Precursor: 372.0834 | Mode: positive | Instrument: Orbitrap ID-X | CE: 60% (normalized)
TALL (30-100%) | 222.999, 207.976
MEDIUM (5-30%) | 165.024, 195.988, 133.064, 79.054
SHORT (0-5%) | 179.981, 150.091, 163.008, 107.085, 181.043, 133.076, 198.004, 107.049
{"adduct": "[M+H]+", "formula": "C18H17N3O2S2", "groups": "amide, methoxy, benzene ring, thiazole", "name": "4-ethyl-N-[(6-methoxy-1,3-benzothiazol-2-yl)carbamothioyl]benzamide", "smiles": "c1cc(C(=O)NC(=S)Nc2nc3ccc(OC)cc3s2)ccc1CC"}
